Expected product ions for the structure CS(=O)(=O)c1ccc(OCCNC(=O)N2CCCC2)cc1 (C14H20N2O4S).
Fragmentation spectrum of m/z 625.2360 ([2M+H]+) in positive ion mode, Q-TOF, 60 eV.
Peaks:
mass	I(rel)
141.103	159
98.061	999
72.081	144
CCS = 230.1
